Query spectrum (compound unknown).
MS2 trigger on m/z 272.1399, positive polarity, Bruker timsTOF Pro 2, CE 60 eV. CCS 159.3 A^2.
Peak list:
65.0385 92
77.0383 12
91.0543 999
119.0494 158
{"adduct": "[M+H]+", "formula": "C15H17N3O2", "smiles": "Cc1ccc(C(=O)N2CCCCC2c2ncon2)cc1"}
